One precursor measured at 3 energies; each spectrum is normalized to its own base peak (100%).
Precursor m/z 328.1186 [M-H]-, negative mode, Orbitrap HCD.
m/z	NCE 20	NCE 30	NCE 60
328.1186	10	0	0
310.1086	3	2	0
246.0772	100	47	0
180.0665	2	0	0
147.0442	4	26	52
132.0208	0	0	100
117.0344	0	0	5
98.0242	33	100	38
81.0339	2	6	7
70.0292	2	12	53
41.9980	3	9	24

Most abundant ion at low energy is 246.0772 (C13H12NO4-); at high energy it is 132.0208 (C8H4O2-).
Fragments: 246.0772 C13H12NO4-, 147.0442 C9H7O2-, 132.0208 C8H4O2-, 98.0242 C4H4NO2-, 70.0292 C3H4NO-, 41.9980 CNO-
Formula: C18H19NO5
Smiles: COc1cccc2cc(C(=O)NCC(C)(O)Cc3ccco3)oc12
